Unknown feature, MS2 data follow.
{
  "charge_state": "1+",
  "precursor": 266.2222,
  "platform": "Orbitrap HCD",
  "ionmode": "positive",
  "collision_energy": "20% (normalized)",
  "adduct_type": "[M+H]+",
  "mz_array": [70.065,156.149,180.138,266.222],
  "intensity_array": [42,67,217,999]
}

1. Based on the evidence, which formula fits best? C15H27N3O
2. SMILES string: O=C(CC1CCCC1)N1CCC(N2CCNCC2)C1
